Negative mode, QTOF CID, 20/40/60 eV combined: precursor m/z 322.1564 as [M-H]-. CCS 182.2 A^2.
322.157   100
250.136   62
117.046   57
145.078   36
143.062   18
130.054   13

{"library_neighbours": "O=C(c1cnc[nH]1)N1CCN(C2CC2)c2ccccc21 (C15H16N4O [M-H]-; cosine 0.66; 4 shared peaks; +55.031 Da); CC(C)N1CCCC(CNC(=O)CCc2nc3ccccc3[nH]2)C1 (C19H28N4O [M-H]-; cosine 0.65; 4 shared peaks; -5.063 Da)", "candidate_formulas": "C10H23FN7O2P (+0.6 ppm), C19H21N3O2 (+0.9 ppm), C12H21N9S (-1.2 ppm), C16H22FN3O3 (-2.6 ppm), C9H22FN9OS (-4.7 ppm); 29 CHNOPSFCl formulas within 10 ppm", "formula": "C19H21N3O2", "precursor_ion": "C19H20N3O2-", "smiles": "CCn1c(C(C)NCc2cccc(C(=O)O)c2)nc2ccccc21"}
